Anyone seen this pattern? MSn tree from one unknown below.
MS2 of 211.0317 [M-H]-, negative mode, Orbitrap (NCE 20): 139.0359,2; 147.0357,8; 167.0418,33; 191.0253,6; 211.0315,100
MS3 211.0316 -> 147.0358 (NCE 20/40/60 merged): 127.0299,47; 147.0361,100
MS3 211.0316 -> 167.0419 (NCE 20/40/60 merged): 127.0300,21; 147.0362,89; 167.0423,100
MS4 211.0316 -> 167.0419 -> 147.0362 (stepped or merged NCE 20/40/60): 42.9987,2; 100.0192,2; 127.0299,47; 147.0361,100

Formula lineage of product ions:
C9H5F2N2O2- -(CHFO2)-> C8H4FN2-
C9H5F2N2O2- -(CO2)-> C8H5F2N2- -(FH)-> C8H4FN2-
1. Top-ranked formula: C9H6F2N2O2
2. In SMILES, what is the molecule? O=C(O)c1ccc2nc(C(F)F)[nH]c2c1
